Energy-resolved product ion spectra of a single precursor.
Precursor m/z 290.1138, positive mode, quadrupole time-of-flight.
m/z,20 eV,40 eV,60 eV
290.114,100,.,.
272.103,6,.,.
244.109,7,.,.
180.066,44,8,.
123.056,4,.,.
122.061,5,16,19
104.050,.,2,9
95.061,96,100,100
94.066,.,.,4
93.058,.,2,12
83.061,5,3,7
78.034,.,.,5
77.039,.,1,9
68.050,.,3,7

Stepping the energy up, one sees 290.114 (C14H16N3O4+) lose its lead to 95.061 (C5H7N2+).
ADDUCT: [M+H]+
FORMULA: C14H15N3O4
SMILES: Cc1cnn(CC(=O)Nc2cccc(OCC(=O)O)c2)c1
